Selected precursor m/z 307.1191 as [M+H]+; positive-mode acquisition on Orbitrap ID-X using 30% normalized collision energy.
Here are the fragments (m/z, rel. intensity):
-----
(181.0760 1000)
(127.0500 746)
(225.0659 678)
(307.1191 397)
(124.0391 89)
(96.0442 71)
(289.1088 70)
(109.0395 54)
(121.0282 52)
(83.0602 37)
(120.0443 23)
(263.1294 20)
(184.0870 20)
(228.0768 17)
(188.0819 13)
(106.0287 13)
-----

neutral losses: H2O (water) to 289.1088
formula: C17H14N4O2
smiles: c1cc(NC(=O)c2ccccn2)ccc1C(=O)c1nccn1C
name: N-{4-[(1-methyl-1H-imidazol-2-yl)carbonyl]phenyl}pyridine-2-carboxamide
